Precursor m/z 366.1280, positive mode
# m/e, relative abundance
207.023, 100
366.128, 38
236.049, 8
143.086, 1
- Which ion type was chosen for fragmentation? [M+H]+
- State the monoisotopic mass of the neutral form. 365.1198
- Elemental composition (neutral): C20H19N3O2S
- Best-matching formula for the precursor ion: C20H20N3O2S+
- Structural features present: amide, benzene ring, thiophene, pyrimidine
- Connectivity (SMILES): Cc1nc2sc(C(=O)N3CC=C(c4ccccc4)CC3)c(C)c2c(=O)[nH]1
- MS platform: Bruker timsTOF Pro 2
- CE: 20 eV
- CCS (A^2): 192.7
